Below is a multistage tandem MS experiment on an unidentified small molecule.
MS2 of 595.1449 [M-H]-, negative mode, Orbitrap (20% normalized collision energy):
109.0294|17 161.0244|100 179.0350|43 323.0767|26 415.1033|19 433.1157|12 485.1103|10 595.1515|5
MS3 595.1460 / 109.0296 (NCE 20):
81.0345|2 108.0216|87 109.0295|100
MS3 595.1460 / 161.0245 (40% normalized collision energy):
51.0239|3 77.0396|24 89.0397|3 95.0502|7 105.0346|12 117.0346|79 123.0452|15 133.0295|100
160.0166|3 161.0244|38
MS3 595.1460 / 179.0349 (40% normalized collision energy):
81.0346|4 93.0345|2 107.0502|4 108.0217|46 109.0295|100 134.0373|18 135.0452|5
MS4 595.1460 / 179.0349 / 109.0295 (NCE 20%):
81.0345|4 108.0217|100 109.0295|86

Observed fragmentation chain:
C30H27O13-, minus C24H22O11 gives C6H5O2-
C30H27O13-, minus C21H22O10 gives C9H5O3-
C30H27O13-, minus C21H20O9 gives C9H7O4-, minus C3H2O2 gives C6H5O2-
Formula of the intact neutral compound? C30H28O13. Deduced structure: O=C1C=CC(O)(C=CC(=O)OCC2OC(Oc3ccc(O)cc3)C(O)C(OC(=O)C=CC3(O)C=CC(=O)C=C3)C2O)C=C1.
